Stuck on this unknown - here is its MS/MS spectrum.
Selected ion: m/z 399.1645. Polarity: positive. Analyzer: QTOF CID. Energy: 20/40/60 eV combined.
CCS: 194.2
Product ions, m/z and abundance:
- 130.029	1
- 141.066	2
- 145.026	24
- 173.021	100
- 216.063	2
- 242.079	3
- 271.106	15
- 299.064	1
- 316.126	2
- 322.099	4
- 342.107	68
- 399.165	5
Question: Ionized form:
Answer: [M+H]+
Question: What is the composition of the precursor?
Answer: C18H22F3N4O3+
Question: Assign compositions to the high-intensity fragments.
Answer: 342.107 C15H15F3N3O3+, 322.099 C15H14F2N3O3+, 271.106 C13H14F3N2O+, 173.021 C8H4F3O+, 145.026 C7H4F3+
Question: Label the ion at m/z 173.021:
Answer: C8H4F3O+
Question: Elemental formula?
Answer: C18H21F3N4O3
Question: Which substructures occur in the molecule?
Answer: amide, tertiary amine, urea, benzene ring, piperazine, trifluoromethyl
Question: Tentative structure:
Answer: O=C(CN1CCN(C(=O)c2ccccc2C(F)(F)F)CC1)NC(=O)NC1CC1
